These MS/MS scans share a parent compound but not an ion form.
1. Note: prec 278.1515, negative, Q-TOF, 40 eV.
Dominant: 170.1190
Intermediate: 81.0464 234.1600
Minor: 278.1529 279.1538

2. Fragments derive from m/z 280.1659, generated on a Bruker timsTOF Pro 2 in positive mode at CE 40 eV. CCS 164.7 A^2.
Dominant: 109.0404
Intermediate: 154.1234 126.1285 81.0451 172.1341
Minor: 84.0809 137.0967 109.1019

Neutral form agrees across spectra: 279.1588 from 278.1515 as [M-H]-, 279.1586 from 280.1659 as [M+H]+.
FORMULA: C14H21N3O3
FRAGMENTS: from the [M+H]+ precursor, 172.1341 C9H18NO2+, 154.1234 C9H16NO+, 126.1285 C8H16N+, 109.0404 C5H5N2O+, 81.0451 C4H5N2+
SMILES: Cc1nc(C(=O)N2CCCC(C(C)(C)C(=O)O)C2)c[nH]1
NAME: 2-methyl-2-[1-(2-methyl-1H-imidazole-4-carbonyl)piperidin-3-yl]propanoic acid
